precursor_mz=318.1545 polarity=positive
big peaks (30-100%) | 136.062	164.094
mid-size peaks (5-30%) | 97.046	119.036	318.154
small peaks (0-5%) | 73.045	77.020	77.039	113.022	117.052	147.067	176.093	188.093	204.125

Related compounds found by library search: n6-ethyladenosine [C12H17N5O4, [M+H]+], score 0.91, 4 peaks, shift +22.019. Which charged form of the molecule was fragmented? [M+H]+. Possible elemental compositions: C13H18F3N5O (+2.8 ppm), C13H21F2N5S (-4.3 ppm), C8H25ClN7O2P (-7.5 ppm); 31 CHNOPSFCl formulas within 10 ppm. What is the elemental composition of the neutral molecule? C13H18F3N5O. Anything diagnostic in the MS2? 136.062 = protonated adenine. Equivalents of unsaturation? 6. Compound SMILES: CCn1cnc2c(NC(C(C)C)C(O)C(F)(F)F)ncnc21. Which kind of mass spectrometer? Bruker timsTOF Pro 2. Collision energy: 40 eV. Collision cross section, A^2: 167.3.
